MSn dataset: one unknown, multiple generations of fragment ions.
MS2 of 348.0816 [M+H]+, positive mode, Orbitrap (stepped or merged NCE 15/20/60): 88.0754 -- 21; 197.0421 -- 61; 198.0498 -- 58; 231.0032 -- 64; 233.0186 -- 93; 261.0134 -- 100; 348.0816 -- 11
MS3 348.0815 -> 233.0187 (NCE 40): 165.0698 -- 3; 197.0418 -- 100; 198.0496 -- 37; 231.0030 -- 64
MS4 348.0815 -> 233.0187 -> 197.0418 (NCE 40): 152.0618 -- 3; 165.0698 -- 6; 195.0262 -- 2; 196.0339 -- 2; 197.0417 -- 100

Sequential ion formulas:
C18H19ClNO2S+ -(C5H9NO2)-> C13H10ClS+ -(ClH)-> C13H9S+
formula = C18H18ClNO2S
name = 4-{[5-chloro-2-(phenylsulfanyl)phenyl]acetyl}morpholine
smiles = O=C(Cc1cc(Cl)ccc1Sc1ccccc1)N1CCOCC1
